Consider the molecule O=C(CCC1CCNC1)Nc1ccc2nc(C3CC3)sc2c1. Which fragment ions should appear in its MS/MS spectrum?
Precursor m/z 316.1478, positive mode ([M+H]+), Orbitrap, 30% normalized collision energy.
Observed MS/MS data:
-----
316.1483:12
217.0798:5
191.0639:70
126.0913:100
82.0651:50
-----
